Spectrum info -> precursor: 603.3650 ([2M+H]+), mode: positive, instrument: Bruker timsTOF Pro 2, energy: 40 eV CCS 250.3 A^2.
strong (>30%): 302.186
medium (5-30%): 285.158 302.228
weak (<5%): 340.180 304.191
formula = C17H23N3O2
fragments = 302.186 C17H24N3O2+; 285.158 C17H21N2O2+
rdbe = 8
smiles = NC12CCCC1CN(C(=O)c1cc(=O)[nH]c3c1CCCC3)C2
